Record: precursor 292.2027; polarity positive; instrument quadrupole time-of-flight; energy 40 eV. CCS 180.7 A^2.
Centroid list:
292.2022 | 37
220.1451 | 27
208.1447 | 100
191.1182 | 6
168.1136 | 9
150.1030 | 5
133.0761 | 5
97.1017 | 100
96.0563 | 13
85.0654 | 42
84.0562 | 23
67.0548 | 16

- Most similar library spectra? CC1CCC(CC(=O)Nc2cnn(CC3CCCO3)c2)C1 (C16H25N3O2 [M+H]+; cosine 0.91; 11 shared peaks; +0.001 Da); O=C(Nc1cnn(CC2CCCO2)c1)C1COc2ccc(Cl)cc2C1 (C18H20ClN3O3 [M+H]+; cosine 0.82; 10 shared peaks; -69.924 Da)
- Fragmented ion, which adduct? [M+H]+
- Composition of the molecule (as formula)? C16H25N3O2
- Write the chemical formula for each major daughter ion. 208.1447 C11H18N3O+; 97.1017 C7H13+; 85.0654 C5H9O+
- Contained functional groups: amide; pyrazole
- Putative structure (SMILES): CC1CCCC(C(=O)Nc2cnn(CC3CCCO3)c2)C1
